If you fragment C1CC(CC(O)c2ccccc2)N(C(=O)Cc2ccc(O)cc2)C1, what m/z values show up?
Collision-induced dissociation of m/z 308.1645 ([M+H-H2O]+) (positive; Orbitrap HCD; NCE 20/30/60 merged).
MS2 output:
70.065 (1.000), 91.054 (0.045), 107.049 (0.109), 204.102 (0.144), 308.165 (0.029)
